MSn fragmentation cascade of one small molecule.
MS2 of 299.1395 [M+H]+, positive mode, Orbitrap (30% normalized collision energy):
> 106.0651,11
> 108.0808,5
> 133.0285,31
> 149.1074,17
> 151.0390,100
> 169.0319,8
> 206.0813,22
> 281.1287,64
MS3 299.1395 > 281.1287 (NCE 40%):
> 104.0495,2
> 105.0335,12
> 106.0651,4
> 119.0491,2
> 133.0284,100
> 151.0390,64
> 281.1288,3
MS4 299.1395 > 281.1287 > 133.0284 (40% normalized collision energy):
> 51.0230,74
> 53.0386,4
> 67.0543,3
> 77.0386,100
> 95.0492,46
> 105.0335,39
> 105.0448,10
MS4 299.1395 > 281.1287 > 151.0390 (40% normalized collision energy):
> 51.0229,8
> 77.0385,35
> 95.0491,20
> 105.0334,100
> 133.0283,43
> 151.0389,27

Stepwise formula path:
C17H19N2O3+ -(H2O)-> C17H17N2O2+ -(C9H12N2)-> C8H5O2+
formula	C17H18N2O3
smiles	O=C(O)c1cccc2c1OCCN(CCc1cccnc1)C2
